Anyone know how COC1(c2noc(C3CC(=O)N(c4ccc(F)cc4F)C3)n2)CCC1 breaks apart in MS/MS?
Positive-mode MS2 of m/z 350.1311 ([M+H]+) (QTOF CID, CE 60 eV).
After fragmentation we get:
m/z|Abundance|Ion
85.0652|139|C5H9O+
95.0297|186|C6H4F+
113.0197|190|C6H3F2+
120.0250|136|C7H3FN+
123.0556|146|C6H7N2O+
127.0358|130|C7H5F2+
140.0311|1000|C7H4F2N+
142.0468|591|C7H6F2N+
148.0562|192|C9H7FN+
149.0713|176|C8H9N2O+
153.0388|164|C8H5F2N+
166.0468|245|C9H6F2N+
Ion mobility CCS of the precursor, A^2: 175.4
